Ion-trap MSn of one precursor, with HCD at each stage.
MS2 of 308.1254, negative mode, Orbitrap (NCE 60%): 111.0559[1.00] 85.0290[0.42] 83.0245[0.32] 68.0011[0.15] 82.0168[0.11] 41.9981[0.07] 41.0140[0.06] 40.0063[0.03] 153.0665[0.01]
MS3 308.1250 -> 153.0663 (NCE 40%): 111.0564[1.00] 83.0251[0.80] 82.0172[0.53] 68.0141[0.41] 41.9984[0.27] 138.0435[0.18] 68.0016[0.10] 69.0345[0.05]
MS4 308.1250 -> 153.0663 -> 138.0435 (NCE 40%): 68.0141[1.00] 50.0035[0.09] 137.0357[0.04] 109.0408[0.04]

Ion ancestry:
C14H18N3O5- -(C7H9NO3)-> C7H9N2O2- -(CH3)-> C6H6N2O2-
Precursor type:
[M-H]-
What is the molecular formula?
C14H19N3O5
Enter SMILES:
CC(C)c1nc(C2CN(C(=O)C3(C(=O)O)CC3)CCO2)no1
